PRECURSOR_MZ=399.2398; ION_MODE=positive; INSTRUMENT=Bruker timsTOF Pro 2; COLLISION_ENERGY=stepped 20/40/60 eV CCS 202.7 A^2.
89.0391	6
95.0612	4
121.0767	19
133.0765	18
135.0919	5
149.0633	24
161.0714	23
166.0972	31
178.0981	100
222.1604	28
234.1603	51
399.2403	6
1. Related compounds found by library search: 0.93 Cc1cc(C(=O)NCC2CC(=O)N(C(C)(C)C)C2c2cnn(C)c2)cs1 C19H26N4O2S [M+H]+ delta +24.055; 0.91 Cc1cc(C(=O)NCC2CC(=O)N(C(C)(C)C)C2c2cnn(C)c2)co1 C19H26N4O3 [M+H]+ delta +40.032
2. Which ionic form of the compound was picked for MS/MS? [M+H]+
3. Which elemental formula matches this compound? C22H30N4O3
4. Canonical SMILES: COCc1ccc(C(=O)NCC2CC(=O)N(C(C)(C)C)C2c2cnn(C)c2)cc1
